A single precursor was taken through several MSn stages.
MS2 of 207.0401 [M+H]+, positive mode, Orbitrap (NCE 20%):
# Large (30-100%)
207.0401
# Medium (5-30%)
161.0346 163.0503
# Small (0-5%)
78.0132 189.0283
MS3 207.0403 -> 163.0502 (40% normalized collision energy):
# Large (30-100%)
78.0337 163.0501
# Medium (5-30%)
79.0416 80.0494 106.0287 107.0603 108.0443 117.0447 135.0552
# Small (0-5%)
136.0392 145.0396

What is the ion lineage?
C9H7N2O4+ -(CO2)-> C8H7N2O2+
1. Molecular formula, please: C9H6N2O4
2. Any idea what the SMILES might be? O=C(O)CN1C(=O)c2ccncc2C1=O
